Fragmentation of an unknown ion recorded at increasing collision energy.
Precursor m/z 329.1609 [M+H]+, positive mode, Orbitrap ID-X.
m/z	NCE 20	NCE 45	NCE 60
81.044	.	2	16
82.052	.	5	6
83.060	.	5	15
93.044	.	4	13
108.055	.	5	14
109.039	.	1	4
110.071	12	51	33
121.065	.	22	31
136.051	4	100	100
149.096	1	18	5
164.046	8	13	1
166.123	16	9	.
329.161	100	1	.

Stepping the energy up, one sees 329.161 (C17H21N4O3+) lose its lead to 136.051 (C6H6N3O+).
Major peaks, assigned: 166.123 C10H16NO+, 164.046 C7H6N3O2+, 149.096 C10H13O+, 136.051 C6H6N3O+, 121.065 C8H9O+, 110.071 C5H8N3+, 108.055 C5H6N3+, 93.044 C5H5N2+
Proposed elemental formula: C17H20N4O3
Suggested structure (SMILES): COc1cccc(CCCN2C(=O)NC(Cc3cnc[nH]3)C2=O)c1
